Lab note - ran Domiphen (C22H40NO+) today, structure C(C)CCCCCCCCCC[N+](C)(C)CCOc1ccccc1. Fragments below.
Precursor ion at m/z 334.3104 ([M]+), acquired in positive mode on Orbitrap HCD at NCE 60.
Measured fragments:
{"mz": [41.039, 44.049, 57.070, 58.065, 72.081, 93.070, 95.049, 121.065], "intensity": [5, 6, 18, 100, 81, 10, 5, 10]}
